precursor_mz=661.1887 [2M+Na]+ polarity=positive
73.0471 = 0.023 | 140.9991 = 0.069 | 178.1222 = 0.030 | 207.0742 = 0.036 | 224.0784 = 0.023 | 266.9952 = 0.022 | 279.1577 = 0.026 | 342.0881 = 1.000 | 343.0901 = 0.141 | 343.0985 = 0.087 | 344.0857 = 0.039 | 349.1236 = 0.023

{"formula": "C15H17N3O3S", "fragments": "342.0881 C15H17N3NaO3S+; 140.9991 C4H6NaO2S+", "name": "N-(1,1-dioxo-1lambda6-thiolan-3-yl)-N-methyl-1-phenyl-1H-pyrazole-4-carboxamide", "smiles": "CN(C(=O)c1cnn(-c2ccccc2)c1)C1CCS(=O)(=O)C1", "instrument": "Bruker timsTOF Pro 2", "collision_energy": "60 eV", "ccs": "251.2"}
